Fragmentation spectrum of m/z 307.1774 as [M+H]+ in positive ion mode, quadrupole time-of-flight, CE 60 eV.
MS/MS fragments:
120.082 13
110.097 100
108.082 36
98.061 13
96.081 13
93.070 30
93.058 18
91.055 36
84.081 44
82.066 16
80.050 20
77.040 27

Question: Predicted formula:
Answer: C15H22N4O3
Question: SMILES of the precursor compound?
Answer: C1CN(C(=O)c2nnn(CC)c2CC)C2CCCC12C(=O)O
